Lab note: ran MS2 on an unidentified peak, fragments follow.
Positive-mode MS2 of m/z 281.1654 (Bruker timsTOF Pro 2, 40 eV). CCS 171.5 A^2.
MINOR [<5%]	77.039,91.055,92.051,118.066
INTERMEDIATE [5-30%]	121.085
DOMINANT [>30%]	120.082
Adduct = [M+H]+
Neutral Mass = 280.1576
Precursor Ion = C18H21N2O+
Fragments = 120.082 C8H10N+
Formula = C18H20N2O
Rdbe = 10
Groups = amide; benzene ring; pyridine
Smiles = Cc1cnccc1CCNC(=O)C1CC1c1ccccc1
